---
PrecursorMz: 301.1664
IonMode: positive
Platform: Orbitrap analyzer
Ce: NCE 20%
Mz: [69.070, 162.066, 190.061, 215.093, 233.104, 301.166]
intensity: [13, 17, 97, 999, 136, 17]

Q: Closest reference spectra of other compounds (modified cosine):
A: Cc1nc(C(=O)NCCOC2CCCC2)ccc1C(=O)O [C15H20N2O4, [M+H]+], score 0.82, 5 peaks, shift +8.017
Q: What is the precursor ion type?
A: [M+H]+
Q: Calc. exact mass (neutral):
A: 300.1586
Q: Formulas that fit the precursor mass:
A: C8H22ClFN8O (+0.7 ppm), C11H23F3N4S (-1.4 ppm), C16H20N4O2 (+1.7 ppm); 13 CHNOPSFCl formulas within 5 ppm
Q: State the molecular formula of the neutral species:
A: C16H20N4O2
Q: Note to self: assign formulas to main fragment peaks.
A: 233.104 C11H13N4O2+, 215.093 C11H11N4O+
Q: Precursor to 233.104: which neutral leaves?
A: C5H8
Q: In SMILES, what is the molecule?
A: CCC1(C)COCCN1C(=O)c1cc(-n2cccn2)ccn1
